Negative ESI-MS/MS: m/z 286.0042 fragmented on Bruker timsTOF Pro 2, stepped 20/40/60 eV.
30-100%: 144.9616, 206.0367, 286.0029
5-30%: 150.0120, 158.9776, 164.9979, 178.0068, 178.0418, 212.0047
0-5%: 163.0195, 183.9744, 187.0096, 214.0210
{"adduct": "[M-H]-", "formula": "C12H11Cl2NO3", "fragments": "212.0047 C10H8Cl2N-, 206.0367 C11H9ClNO-, 178.0418 C10H9ClN-, 164.9979 C8H4ClNO-, 144.9616 C6H3Cl2-", "smiles": "O=C(O)CN(C(=O)c1cc(Cl)ccc1Cl)C1CC1"}
